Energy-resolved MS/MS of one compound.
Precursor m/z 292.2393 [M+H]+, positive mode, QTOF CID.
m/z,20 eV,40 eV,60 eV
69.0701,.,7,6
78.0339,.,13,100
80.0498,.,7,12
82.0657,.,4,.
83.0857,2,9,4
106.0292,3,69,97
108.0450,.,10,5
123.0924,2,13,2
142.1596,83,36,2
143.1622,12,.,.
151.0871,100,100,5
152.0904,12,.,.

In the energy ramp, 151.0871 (C8H11N2O+) starts as the base peak and 78.0339 (C5H4N+) ends as it.
fragments: 151.0871 C8H11N2O+; 142.1596 C9H20N+; 123.0924 C7H11N2+; 106.0292 C6H4NO+; 80.0498 C5H6N+; 78.0339 C5H4N+
formula: C17H29N3O
smiles: CCC(C)(C)C1CCCN1Cc1ccc(C(=O)N(C)C)[nH]1
